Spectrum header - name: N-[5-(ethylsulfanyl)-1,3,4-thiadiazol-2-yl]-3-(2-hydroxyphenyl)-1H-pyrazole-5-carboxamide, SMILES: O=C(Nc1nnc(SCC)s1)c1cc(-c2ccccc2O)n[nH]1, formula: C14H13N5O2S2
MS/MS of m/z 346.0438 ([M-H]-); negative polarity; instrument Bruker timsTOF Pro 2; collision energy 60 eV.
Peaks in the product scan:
{"mass": [101.040, 118.030, 129.035, 130.962, 131.050, 157.030, 159.056, 184.051, 227.058],
 "RelativeIntensity": [6, 58, 50, 3, 21, 27, 100, 11, 12]}
